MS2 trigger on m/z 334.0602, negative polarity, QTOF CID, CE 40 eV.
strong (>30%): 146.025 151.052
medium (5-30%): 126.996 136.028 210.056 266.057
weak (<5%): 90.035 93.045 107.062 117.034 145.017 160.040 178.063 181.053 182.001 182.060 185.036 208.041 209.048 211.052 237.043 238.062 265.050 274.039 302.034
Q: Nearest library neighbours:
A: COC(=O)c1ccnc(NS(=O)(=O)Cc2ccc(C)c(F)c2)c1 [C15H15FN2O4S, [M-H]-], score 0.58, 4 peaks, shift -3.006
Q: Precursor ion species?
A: [M-H]-
Q: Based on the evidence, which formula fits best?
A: C15H14ClN3O4
Q: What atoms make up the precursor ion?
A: C15H13ClN3O4-
Q: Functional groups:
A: ester; amide; phenol; methoxy; benzene ring; pyrazole; aryl chloride
Q: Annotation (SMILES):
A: COC(=O)c1n[nH]c2c1CN(C(=O)c1cc(O)ccc1Cl)CC2
Q: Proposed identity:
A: methyl 5-(2-chloro-5-hydroxybenzoyl)-1H,4H,5H,6H,7H-pyrazolo[4,3-c]pyridine-3-carboxylate
